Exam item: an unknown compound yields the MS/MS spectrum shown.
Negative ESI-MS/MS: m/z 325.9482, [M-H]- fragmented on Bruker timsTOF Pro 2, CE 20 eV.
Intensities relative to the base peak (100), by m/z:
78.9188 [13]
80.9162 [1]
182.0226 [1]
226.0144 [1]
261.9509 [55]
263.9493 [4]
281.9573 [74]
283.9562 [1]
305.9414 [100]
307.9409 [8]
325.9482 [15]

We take [M-H]-, so the intact neutral weighs 325.9482 + 1.0073 = 326.9555 Da.
Elemental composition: C12H7BrFNO4, +3.8 ppm, RDBE 9.
Assigned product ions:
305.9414 C12H5BrNO4-, loss of hydrogen fluoride (FH)
281.9573 C11H6BrFNO2-, loss of carbon dioxide (CO2)
261.9509 C11H5BrNO2-, loss of CHFO2
78.9188 Br-, loss of C12H6FNO4; bromide
These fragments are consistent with 3-(5-bromofuran-3-amido)-4-fluorobenzoic acid, C12H7BrFNO4 (O=C(O)c1ccc(F)c(NC(=O)c2coc(Br)c2)c1).
